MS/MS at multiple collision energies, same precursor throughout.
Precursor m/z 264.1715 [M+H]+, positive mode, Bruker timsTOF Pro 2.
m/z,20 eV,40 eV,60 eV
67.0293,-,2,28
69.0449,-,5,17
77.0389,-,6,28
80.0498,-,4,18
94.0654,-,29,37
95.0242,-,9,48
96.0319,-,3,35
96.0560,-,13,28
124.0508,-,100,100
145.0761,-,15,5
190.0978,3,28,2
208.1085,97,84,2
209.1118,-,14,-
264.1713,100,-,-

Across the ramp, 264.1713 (C14H22N3O2+) is the base peak at the low end and 124.0508 (C5H6N3O+) at the high end.
1. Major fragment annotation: 208.1085 C10H14N3O2+; 190.0978 C10H12N3O+; 145.0761 C9H9N2+; 124.0508 C5H6N3O+; 96.0560 C4H6N3+; 96.0319 C4H4N2O+; 95.0242 C4H3N2O+; 94.0654 C6H8N+
2. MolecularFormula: C14H21N3O2
3. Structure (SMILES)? CC(C)COc1cncc(N2CC(O)C3(CC3)C2)n1
